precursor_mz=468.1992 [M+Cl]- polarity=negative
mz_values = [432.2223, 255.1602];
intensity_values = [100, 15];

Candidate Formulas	C25H31N5S (-0.5 ppm), C19H30F3N5O3 (-0.6 ppm), C18H37F2NO6S (-2.7 ppm), C15H32N9O4P (-3.9 ppm); 45 CHNOPSFCl formulas within 5 ppm
Formula	C25H31N5S
Precursor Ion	C25H31ClN5S-
Neutral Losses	ClH (hydrogen chloride) to 432.2223
Smiles	c1cc(C)cc(CCNC(=S)Nc2ccc3nc(N4CCN(C)CC4)cc(C)c3c2)c1
Name	3-[4-METHYL-2-(4-METHYLPIPERAZIN-1-YL)QUINOLIN-6-YL]-1-[2-(3-METHYLPHENYL)ETHYL]THIOUREA
Instrument	Orbitrap ID-X
Collision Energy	NCE 20%
